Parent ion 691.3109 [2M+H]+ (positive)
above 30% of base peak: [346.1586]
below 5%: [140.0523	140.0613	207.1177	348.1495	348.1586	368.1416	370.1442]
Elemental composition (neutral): C18H23N3O2S. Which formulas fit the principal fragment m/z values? 346.1586 C18H24N3O2S+; 140.0523 C7H10NS+. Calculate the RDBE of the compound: 9. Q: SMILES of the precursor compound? CCC(=O)Nc1cccc(C(=O)N(C)C(C)c2sc(C)nc2C)c1. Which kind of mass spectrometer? Bruker timsTOF Pro 2. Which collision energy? 20 eV. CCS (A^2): 261.6.
